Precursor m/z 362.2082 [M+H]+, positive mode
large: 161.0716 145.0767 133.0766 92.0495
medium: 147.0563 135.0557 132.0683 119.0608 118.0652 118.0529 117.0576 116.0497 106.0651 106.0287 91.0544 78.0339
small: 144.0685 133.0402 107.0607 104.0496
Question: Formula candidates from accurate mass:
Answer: C11H29ClFN7O3 (+1.3 ppm), C19H27N3O4 (+2.1 ppm), C22H26F3N (-2.2 ppm), C17H26F3N3O2 (+8.9 ppm); 36 CHNOPSFCl formulas within 10 ppm
Question: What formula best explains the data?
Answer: C19H27N3O4
Question: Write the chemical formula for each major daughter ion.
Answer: 161.0716 C9H9N2O+, 145.0767 C9H9N2+, 133.0766 C8H9N2+
Question: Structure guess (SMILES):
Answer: O=C(NC1CCOC2(CCOCC2)C1)c1cccnc1N1CCOCC1
Question: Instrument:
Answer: Bruker timsTOF Pro 2
Question: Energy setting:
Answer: 60 eV
Question: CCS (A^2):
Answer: 194.2
